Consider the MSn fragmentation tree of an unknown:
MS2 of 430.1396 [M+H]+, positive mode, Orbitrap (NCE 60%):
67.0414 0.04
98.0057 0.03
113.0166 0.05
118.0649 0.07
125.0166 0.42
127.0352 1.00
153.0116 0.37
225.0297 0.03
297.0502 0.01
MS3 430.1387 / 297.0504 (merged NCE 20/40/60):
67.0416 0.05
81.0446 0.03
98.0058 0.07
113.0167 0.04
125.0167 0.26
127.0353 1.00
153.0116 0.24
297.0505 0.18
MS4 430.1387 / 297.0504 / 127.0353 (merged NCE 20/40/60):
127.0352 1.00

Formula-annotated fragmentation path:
C22H22F2N3O2S+, minus C9H11N gives C13H11F2N2O2S+, minus C6H6N2O2S gives C7H5F2+
formula	C22H21F2N3O2S
smiles	O=C(CSc1ncc(CO)n1Cc1c(F)cccc1F)N1CCCc2ccccc21
